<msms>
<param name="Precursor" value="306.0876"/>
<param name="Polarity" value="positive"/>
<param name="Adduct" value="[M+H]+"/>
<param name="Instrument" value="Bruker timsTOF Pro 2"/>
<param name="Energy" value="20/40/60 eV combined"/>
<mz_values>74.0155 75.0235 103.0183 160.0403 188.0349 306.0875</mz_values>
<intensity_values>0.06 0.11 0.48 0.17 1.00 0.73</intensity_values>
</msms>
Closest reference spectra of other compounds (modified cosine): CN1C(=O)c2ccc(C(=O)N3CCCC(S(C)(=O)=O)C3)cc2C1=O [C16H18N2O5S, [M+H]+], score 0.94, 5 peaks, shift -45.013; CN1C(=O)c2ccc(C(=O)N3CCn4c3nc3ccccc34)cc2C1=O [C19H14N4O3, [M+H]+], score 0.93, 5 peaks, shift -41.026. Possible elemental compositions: C17H11N3O3 (+0.9 ppm), C12H20ClN3S2 (+5.3 ppm), C10H8FN9O2 (+6.0 ppm), C8H18F2N3O3PS (+9.4 ppm); 56 CHNOPSFCl formulas within 10 ppm. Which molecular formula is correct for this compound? C17H11N3O3. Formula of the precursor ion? C17H12N3O3+. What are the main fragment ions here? 188.0349 C10H6NO3+, 160.0403 C9H6NO2+, 103.0183 C7H3O+, 75.0235 C6H3+, 74.0155 C6H2+. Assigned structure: CN1C(=O)c2ccc(C(=O)Nc3ccc(C#N)cc3)cc2C1=O. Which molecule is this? N-(4-cyanophenyl)-2-methyl-1,3-dioxo-2,3-dihydro-1H-isoindole-5-carboxamide.
